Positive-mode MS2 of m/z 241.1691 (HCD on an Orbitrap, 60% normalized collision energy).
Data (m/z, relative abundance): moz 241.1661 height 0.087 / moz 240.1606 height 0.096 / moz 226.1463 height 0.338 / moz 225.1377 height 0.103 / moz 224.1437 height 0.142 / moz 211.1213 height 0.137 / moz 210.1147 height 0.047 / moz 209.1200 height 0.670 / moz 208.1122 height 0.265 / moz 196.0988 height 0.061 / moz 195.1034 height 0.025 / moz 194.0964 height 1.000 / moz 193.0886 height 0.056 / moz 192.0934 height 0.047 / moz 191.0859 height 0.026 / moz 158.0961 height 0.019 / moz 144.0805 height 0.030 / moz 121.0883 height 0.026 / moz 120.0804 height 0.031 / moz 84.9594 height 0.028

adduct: [M+H]+
neutral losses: CH3 (a methyl radical) to 226.1463
formula: C16H20N2
smiles: Cc1cc(-c2cc(C)c(N)c(C)c2)cc(C)c1N
name: 3,3',5,5'-Tetramethylbenzidine
